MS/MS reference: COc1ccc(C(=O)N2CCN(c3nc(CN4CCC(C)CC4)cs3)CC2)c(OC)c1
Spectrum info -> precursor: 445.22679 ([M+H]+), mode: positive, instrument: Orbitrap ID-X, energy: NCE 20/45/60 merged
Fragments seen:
30-100%: [165.05445 [C9H9O3+] 180.05888 [C8H10N3S+] 445.22593 [C23H33N4O3S+]]
5-30%: [82.06484 [C5H8N+] 115.03220 141.04784 [C6H9N2S+] 167.06364 [C8H11N2S+] 196.09017 [C9H14N3S+] 346.12155 [C17H20N3O3S+]]
0-5%: [56.04924 [C3H6N+] 80.04914 [C5H6N+] 83.06004 [C4H7N2+] 147.07882 168.05891 [C7H10N3S+] 179.06991 [C10H11O3+] 318.12707 [C16H20N3O2S+]]
